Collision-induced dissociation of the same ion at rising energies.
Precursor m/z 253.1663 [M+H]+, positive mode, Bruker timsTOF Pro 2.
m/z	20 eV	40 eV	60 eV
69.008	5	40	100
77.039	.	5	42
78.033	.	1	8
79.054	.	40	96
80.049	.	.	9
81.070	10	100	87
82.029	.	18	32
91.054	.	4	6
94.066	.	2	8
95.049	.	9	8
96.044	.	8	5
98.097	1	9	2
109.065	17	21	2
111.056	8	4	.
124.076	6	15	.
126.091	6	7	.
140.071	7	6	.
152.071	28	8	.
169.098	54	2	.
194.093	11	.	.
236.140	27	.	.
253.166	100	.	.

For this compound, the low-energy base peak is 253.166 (C12H21N4O2+) and the high-energy base peak is 69.008 (C2HN2O+).
- Annotate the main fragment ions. 236.140 C12H18N3O2+; 194.093 C9H12N3O2+; 124.076 C7H10NO+; 109.065 C7H9O+; 82.029 C4H4NO+; 81.070 C6H9+; 79.054 C6H7+; 77.039 C6H5+
- MolecularFormula: C12H20N4O2
- Give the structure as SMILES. CC(C)c1noc(N2CC(C(N)=O)CCC2C)n1
